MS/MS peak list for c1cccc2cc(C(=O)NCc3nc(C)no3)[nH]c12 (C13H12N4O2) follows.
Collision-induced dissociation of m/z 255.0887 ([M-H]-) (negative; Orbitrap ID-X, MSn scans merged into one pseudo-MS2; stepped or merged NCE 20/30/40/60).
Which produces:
(41.998, 47) CNO-
(115.043, 6) C8H5N-
(116.051, 50) C8H6N-
(141.046, 25) C9H5N2-
(144.045, 20) C9H6NO-
(159.056, 7) C9H7N2O-
(171.056, 100) C10H7N2O-
(214.062, 3)
(255.088, 11) C13H11N4O2-
